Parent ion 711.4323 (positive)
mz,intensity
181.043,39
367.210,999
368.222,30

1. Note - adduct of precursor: [2M+Na]+
2. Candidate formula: C19H28N4O2
3. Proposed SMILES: CC(NC(=O)C1CCCN(C(=O)NC2CCCC2)C1)c1ccncc1
4. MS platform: Bruker timsTOF Pro 2
5. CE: 20/40/60 eV combined
6. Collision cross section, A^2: 262.1
